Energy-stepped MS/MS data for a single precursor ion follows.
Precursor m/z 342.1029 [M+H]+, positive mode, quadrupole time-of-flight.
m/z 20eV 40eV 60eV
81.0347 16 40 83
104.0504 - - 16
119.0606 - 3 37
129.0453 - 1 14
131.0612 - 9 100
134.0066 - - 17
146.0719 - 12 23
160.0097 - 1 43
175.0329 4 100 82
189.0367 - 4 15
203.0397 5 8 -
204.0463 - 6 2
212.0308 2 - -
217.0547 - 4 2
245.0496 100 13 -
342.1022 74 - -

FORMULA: C16H15N5O2S
SMILES: Cn1c2ccccc2n2c(SCC(=O)NCc3ccco3)nnc12
